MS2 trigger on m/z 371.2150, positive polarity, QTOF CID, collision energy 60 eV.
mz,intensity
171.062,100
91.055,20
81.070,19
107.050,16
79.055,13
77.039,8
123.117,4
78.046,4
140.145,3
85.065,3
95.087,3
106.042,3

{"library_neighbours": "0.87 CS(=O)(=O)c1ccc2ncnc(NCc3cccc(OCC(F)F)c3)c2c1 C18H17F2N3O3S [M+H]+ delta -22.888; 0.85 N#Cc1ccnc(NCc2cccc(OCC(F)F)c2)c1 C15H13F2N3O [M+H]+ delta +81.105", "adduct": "[M+H]+", "candidate_formulas": "C19H28F2N2O3 (+2.5 ppm), C27H27F (-5.3 ppm), C17H27F5N2O (+9.1 ppm), C18H36Cl2O3 (+9.7 ppm); 51 CHNOPSFCl formulas within 10 ppm", "formula": "C19H28F2N2O3", "precursor_ion": "C19H29F2N2O3+", "fragments": "171.062 C9H9F2O+; 123.117 C9H15+; 81.070 C6H9+; 78.046 C6H6+; 77.039 C6H5+", "smiles": "CC(C)(C)C1OCCC1CNC(=O)NCc1cccc(OCC(F)F)c1", "name": "3-{[(2S,3R)-2-tert-butyloxolan-3-yl]methyl}-1-{[3-(2,2-difluoroethoxy)phenyl]methyl}urea"}
